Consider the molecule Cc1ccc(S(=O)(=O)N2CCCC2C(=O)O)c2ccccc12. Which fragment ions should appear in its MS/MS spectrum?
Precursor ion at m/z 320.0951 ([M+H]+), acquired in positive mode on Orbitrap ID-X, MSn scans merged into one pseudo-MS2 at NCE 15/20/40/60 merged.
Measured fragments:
productMz=70.0649; ab=11.2; assignment=C4H8N+
productMz=89.0384; ab=3.4
productMz=91.0541; ab=3.8
productMz=115.0540; ab=42.7
productMz=129.0696; ab=4.6; assignment=C10H9+
productMz=141.0696; ab=100.0; assignment=C11H9+
productMz=157.0645; ab=8.0
productMz=159.0801; ab=26.5
productMz=169.0758; ab=49.4
productMz=205.0317; ab=42.1; assignment=C11H9O2S+
productMz=274.0894; ab=53.9; assignment=C15H16NO2S+
productMz=320.0949; ab=6.9; assignment=C16H18NO4S+
